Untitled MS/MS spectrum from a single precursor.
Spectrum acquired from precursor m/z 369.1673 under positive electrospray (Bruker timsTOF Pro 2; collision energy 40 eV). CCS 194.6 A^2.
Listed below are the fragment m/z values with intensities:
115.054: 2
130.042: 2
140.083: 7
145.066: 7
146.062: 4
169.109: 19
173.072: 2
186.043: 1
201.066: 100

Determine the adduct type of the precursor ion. [M+H]+
Mass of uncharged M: 368.1597
What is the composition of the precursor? C18H21N6O3+
Assigned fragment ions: 201.066 C11H9N2O2+, 169.109 C7H13N4O+, 140.083 C6H10N3O+
m/z 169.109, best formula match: C7H13N4O+
What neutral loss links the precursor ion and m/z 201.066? C7H12N4O
Give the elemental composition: C18H20N6O3
Hydrogen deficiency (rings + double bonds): 12
Detected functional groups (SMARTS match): amide; methoxy; benzene ring; piperidine; pyrazole
Give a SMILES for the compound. COc1cccc(-c2cc(C(=O)N3CCCC(c4nc(=O)[nH][nH]4)C3)[nH]n2)c1
Structure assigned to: 5-{1-[3-(3-methoxyphenyl)-1H-pyrazole-5-carbonyl]piperidin-3-yl}-2,3-dihydro-1H-1,2,4-triazol-3-one
